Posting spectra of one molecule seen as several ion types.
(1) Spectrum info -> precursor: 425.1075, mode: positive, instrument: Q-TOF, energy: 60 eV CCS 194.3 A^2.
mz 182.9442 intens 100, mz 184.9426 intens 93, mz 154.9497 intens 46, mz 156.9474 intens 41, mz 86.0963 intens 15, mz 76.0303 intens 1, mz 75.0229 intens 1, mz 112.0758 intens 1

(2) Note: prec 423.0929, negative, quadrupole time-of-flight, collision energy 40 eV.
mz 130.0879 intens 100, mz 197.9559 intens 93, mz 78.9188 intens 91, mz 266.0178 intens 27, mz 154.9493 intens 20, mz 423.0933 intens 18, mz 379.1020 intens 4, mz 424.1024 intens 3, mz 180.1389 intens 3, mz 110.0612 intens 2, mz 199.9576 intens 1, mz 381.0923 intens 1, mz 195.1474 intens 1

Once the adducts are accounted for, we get 424.1002 from 425.1075 as [M+H]+, 424.1002 from 423.0929 as [M-H]-.
State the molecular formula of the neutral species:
C19H25BrN2O4
Annotate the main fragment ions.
from the [M-H]- precursor, 266.0178 C12H13BrNO-; 197.9559 C7H5BrNO-; 154.9493 C6H4Br-; 130.0879 C6H12NO2-; 78.9188 Br-
Identify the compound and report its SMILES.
CCCC(C)(NC(=O)C1CCN(C(=O)c2ccc(Br)cc2)CC1)C(=O)O
Name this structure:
2-{[1-(4-bromobenzoyl)piperidin-4-yl]formamido}-2-methylpentanoic acid
